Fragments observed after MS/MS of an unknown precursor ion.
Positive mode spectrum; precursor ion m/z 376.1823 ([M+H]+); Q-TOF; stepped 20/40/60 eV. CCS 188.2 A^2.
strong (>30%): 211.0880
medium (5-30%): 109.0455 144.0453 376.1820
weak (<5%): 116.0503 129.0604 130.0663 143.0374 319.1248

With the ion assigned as [M+H]+, the free molecule has mass 376.1823 - 1.0073 = 375.1750.
Taking C23H22FN3O from the 71 candidates at 10 ppm (+0.9 ppm error, RDBE 14).
How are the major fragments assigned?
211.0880 C13H11N2O+, loss of C10H12FN
144.0453 C9H6NO+, loss of C14H17FN2
143.0374 C9H5NO+, loss of C14H18FN2
109.0455 C7H6F+, loss of C16H17N3O; fluorobenzyl
Structural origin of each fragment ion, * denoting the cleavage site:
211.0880 *C(=O)c1cn(CCCC#N)c2ccccc12
144.0453 *C(=O)c1cn(*)c2ccccc12
143.0374 *C(=O)c1cn(*)c2ccccc12
109.0455 *Cc1ccc(F)cc1
Candidate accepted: N#CCCCn1cc(C(=O)N(Cc2ccc(F)cc2)C2CC2)c2ccccc21, C23H22FN3O.
